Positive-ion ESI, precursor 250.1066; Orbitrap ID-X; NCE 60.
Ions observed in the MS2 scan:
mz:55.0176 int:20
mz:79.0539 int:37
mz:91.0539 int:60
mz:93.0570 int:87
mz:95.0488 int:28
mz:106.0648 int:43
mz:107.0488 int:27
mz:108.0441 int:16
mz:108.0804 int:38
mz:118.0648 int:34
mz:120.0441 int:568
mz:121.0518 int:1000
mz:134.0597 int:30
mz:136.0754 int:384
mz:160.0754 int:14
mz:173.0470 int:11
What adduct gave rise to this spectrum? [M+H]+. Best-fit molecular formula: C13H15NO4. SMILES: COc1ccccc1N1CC(C(=O)O)CCC1=O.
